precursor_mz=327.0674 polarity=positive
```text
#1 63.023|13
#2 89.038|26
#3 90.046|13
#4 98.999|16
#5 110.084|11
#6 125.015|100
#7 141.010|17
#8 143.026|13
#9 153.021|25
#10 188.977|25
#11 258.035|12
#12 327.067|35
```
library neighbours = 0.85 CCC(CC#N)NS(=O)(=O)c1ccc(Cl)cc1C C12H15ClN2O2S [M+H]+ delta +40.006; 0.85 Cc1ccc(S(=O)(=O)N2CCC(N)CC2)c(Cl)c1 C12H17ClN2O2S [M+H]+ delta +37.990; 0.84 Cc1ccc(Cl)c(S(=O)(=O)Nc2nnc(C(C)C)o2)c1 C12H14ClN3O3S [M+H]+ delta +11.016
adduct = [M+H]+
neutral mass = 326.0604
formula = C13H15ClN4O2S
precursor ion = C13H16ClN4O2S+
fragments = 258.035 C11H13ClNO2S+; 188.977 C7H6ClO2S+; 125.015 C7H6Cl+; 90.046 C7H6+; 89.038 C7H5+
smiles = Cc1ccc(Cl)cc1S(=O)(=O)N1CCC(n2ccnn2)C1
instrument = Orbitrap ID-X, MSn scans merged into one pseudo-MS2
collision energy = stepped or merged NCE 20/30/40/60
